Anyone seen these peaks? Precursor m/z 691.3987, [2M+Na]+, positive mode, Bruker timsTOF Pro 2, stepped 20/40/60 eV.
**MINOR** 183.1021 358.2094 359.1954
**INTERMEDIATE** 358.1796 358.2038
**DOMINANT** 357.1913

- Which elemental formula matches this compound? C19H27FN2O2
- Write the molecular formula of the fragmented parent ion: C38H54F2N4NaO4+
